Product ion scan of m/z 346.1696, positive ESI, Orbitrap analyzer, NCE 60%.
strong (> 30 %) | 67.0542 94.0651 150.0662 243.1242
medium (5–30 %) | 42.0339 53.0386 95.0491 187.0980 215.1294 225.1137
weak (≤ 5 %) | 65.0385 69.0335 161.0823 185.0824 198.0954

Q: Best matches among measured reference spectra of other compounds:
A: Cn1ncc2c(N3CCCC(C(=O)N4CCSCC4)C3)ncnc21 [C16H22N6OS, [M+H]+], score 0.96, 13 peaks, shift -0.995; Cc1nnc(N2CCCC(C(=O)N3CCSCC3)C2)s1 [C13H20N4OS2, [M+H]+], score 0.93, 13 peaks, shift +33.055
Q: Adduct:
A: [M+H]+
Q: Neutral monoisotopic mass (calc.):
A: 345.1623
Q: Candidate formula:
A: C17H23N5OS
Q: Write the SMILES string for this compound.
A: n1c(N2CCCC(C(=O)N3CCSCC3)C2)n(C)c2ncccc12
